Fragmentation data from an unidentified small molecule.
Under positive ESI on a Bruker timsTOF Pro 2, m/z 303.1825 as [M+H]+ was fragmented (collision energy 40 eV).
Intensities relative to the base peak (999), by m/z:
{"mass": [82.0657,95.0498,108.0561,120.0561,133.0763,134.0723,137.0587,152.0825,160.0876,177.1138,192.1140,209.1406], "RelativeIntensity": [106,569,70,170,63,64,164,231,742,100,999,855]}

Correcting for [M+H]+, the parent compound comes out at 303.1825 - 1.0073 = 302.1752 Da.
17 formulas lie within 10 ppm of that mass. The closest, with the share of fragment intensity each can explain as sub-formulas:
C9H22N10S +0.9 ppm, 82%
C14H27N2O3P -2.3 ppm, 98%
C15H27ClN2O2 -2.9 ppm, 95%
C16H22N4O2 +3.1 ppm, 100%
Parsimony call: C16H22N4O2 (+3.1 ppm, RDBE 8) beats C14H27N2O3P, which covers the fragments equally but needs more heteroatom kinds.
Candidate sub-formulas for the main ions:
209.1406 C10H17N4O+, loss of C6H6O
192.1140 C10H14N3O+, loss of C6H9NO
177.1138 C9H13N4+, loss of C7H10O2
160.0876 C9H10N3+, loss of C7H13NO2
152.0825 C7H10N3O+, loss of C9H13NO
137.0587 C8H9O2+, loss of C8H14N4
120.0561 C6H6N3+, loss of C10H17NO2
95.0498 C6H7O+, loss of C10H16N4O
82.0657 C5H8N+, loss of C11H15N3O2
For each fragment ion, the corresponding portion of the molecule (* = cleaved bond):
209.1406 *NCC1CC(OC)CN1c1ccncn1
192.1140 *CC1CC(OC)CN1c1ccncn1
177.1138 *NCC1CC(*)CN1c1ccncn1
160.0876 *CC1CC(*)CN1c1ccncn1
Correct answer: COC1CC(CNC(=O)C=C2CCC2)N(c2ccncn2)C1 with formula C16H22N4O2
